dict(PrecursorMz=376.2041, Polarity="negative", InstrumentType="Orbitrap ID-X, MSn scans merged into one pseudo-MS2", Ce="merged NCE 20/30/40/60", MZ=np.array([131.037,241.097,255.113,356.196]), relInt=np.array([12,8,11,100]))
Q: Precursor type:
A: [M-H]-
Q: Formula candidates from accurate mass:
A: C17H33Cl2N5 (+0.2 ppm), C20H28FN3O3 (-0.2 ppm), C15H28F5N3O2 (+3.2 ppm); 23 CHNOPSFCl formulas within 5 ppm
Q: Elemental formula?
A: C20H28FN3O3
Q: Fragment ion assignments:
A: 356.196 C20H26N3O3-, 255.113 C15H15N2O2-, 241.097 C14H13N2O2-, 131.037 C8H5NO-
Q: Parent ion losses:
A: FH (hydrogen fluoride) to 356.196
Q: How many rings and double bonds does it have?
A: 8
Q: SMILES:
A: CC(=O)Nc1cc(C(=O)N2CCC(CCN3CCOCC3)CC2)ccc1F
